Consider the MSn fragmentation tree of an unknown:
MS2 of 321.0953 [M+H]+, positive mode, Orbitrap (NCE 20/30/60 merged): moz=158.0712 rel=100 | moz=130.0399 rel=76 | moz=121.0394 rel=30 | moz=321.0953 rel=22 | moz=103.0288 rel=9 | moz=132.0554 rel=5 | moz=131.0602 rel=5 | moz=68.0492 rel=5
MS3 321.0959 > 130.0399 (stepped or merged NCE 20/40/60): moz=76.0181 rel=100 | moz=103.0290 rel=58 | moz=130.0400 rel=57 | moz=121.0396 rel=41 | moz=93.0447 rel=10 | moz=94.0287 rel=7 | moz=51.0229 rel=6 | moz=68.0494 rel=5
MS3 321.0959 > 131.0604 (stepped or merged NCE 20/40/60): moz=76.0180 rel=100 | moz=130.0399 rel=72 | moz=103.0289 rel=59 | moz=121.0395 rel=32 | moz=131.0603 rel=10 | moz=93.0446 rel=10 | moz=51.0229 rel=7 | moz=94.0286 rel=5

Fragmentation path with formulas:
C15H12F3N4O+ -(C8H8F3NO)-> C7H4N3+
C15H12F3N4O+ -(C7H5F3N2O)-> C8H7N2+
{"formula": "C15H11F3N4O", "smiles": "N#Cc1ncccc1N1CC(Oc2ccnc(C(F)(F)F)c2)C1"}
